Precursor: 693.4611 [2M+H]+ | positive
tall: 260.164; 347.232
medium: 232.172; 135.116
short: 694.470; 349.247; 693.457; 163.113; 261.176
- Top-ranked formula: C20H30N2O3
- Give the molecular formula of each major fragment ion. 347.232 C20H31N2O3+, 260.164 C16H22NO2+, 135.116 C10H15+
- Can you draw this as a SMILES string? O=C(C1CCCN1C(=O)C12CC3CC(CC(C3)C1)C2)N1CCC(O)C1
- MS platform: Bruker timsTOF Pro 2
- Which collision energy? 20/40/60 eV combined
- Collision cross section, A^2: 253.2
